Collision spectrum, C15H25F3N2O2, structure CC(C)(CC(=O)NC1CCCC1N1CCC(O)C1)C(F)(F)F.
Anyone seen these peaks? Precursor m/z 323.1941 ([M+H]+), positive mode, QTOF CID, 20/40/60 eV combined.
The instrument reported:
67.055 4
84.081 29
85.045 5
87.061 4
110.060 4
150.073 23
154.123 2
170.079 20
236.126 48
323.195 100
Collision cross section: 170.7
